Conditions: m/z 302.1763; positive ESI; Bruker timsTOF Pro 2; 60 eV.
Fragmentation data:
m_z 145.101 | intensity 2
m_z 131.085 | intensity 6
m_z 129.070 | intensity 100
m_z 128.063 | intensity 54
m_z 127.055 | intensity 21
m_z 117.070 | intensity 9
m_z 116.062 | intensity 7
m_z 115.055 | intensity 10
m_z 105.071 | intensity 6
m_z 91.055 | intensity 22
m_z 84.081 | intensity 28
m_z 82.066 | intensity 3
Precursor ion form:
[M+H]+
Candidate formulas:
C15H24FNO4 (+0.3 ppm), C11H23N7OS (+1.8 ppm), C9H25FN5O3P (+3.7 ppm), C18H23NO3 (+4.1 ppm), C13H24ClN5O (+6.9 ppm); 17 CHNOPSFCl formulas within 10 ppm
From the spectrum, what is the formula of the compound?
C18H23NO3
Key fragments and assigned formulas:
129.070 C10H9+, 128.063 C10H8+, 127.055 C10H7+, 117.070 C9H9+, 116.062 C9H8+, 115.055 C9H7+, 91.055 C7H7+, 84.081 C5H10N+
Diagnostic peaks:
91.055 = benzyl/tropylium
SMILES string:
CC1(C(=O)O)CCN(C(=O)CC2CCc3ccccc3C2)C1
